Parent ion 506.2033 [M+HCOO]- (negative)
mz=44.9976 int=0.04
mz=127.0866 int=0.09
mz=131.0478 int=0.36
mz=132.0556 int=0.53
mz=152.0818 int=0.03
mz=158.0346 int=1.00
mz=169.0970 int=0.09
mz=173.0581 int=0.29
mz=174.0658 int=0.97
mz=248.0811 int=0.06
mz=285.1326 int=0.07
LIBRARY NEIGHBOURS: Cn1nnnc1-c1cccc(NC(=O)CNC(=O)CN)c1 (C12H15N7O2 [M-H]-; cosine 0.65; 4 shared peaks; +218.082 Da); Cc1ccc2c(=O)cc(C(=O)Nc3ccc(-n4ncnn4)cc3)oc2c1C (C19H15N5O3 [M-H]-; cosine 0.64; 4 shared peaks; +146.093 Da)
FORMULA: C25H27N5O4
PRECURSOR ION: C26H28N5O6-
GROUPS: amide, benzene ring, piperidine
SMILES: CC(=O)Nc1ccc(CC(=O)N2CCCC(c3nc(-c4ccc(NC(C)=O)cc4)no3)C2)cc1
NAME: N-[4-(5-{1-[2-(4-ACETAMIDOPHENYL)ACETYL]PIPERIDIN-3-YL}-1,2,4-OXADIAZOL-3-YL)PHENYL]ACETAMIDE
INSTRUMENT: Orbitrap ID-X
COLLISION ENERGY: 60% (normalized)
